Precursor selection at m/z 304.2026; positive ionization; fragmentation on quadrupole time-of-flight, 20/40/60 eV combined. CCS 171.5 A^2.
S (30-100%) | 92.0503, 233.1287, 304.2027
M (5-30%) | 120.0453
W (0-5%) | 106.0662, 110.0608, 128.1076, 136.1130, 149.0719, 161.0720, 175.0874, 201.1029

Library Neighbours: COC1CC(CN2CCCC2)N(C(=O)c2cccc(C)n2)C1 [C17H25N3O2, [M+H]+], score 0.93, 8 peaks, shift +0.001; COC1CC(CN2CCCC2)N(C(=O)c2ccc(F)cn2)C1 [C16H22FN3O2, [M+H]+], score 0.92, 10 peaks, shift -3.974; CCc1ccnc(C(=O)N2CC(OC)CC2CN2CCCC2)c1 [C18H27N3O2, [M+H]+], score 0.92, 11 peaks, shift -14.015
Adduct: [M+H]+
Formula: C17H25N3O2
Neutral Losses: C4H9N (pyrrolidine) to 233.1287
Rdbe: 7
Smiles: COC1CC(CN2CCCC2)N(C(=O)c2ncccc2C)C1
